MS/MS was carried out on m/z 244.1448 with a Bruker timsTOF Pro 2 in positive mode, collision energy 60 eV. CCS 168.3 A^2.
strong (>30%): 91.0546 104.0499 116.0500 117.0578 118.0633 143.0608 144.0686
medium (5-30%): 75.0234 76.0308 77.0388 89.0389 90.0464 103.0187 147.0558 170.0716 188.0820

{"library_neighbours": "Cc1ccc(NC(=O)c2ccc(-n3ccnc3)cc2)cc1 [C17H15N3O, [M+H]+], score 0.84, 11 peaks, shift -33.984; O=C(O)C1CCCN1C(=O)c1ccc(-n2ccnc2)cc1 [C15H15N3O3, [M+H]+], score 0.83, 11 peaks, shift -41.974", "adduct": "[M+H]+", "neutral_mass": "243.1372", "formula": "C14H17N3O", "fragments": "144.0686 C9H8N2+, 143.0608 C9H7N2+, 117.0578 C8H7N+", "smiles": "CCC(C)NC(=O)c1ccc(-n2ccnc2)cc1"}
